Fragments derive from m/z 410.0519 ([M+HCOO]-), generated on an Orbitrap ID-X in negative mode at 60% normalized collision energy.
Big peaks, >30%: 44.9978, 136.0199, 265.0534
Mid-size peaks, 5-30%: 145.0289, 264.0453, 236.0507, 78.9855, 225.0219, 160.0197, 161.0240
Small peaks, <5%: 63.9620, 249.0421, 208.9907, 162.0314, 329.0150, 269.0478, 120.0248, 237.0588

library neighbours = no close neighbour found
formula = C17H13F2NO4S
groups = sulfone; alcohol; nitrile; benzene ring; aryl fluoride
smiles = c12c(S(C)(=O)=O)ccc(Oc3cc(F)cc(C#N)c3)c1CC(F)C2O
name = HIF-2alpha-IN-2
